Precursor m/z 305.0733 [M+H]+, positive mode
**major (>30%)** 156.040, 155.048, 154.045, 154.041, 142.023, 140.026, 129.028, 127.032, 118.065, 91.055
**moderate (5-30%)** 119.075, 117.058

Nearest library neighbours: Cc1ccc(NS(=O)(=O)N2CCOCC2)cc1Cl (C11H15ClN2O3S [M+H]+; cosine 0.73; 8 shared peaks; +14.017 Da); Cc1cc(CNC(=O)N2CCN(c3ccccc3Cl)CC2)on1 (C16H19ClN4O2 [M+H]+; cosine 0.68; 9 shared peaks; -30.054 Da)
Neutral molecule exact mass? 304.0648
MolecularFormula: C12H17ClN2O3S
Exercise: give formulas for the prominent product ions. 154.041 C8H9ClN+; 140.026 C7H7ClN+; 91.055 C7H7+
Molecular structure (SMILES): CCc1ccc(NS(=O)(=O)N2CCOCC2)cc1Cl
Which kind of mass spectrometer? Bruker timsTOF Pro 2
Which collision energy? stepped 20/40/60 eV
CCS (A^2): 165.1
